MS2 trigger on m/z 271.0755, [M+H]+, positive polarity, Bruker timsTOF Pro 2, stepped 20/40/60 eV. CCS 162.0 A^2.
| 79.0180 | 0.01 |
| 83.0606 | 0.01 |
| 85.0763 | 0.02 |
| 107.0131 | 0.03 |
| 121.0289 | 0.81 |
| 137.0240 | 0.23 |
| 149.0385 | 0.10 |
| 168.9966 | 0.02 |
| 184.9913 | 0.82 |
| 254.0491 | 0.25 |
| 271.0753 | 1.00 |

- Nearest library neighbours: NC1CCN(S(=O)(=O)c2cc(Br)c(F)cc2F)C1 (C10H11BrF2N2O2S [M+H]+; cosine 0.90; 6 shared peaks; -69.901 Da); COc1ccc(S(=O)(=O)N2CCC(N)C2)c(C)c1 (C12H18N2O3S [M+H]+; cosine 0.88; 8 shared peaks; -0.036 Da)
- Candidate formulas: C6H9F3N6O3 (-2.2 ppm), C11H14N2O4S (+2.9 ppm), C11H17ClF2OS (+9.5 ppm); 37 CHNOPSFCl formulas within 10 ppm
- What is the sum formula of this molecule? C11H14N2O4S
- Formula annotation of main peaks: 254.0491 C11H12NO4S+, 184.9913 C7H5O4S+, 149.0385 C4H9N2O2S+, 121.0289 C7H5O2+, 107.0131 C6H3O2+
- Molecular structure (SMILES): NC1CCN(S(=O)(=O)c2ccc3c(c2)OCO3)C1
